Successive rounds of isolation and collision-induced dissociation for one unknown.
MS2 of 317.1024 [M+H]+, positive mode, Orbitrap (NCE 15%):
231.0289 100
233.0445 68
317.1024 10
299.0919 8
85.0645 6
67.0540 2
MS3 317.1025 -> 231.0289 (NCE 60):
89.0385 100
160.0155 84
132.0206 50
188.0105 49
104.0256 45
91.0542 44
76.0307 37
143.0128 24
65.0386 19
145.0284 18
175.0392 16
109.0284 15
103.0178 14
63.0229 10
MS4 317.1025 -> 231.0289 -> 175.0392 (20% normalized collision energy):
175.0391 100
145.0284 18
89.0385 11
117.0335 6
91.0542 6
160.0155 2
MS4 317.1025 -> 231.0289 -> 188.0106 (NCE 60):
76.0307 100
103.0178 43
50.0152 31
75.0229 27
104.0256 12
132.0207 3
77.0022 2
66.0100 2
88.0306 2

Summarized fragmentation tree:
C17H17O6+ -(C5H10O)-> C12H7O5+ -(C2O2)-> C10H7O3+
C17H17O6+ -(C5H10O)-> C12H7O5+ -(C2H3O)-> C10H4O4+
formula: C17H16O6
class: Coumarins and derivatives / Furanocoumarins
np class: Shikimates and Phenylpropanoids > Coumarins
smiles: C=C(C)C(O)COc1c2ccoc2c(OC)c2oc(=O)ccc12
name: Apaensin
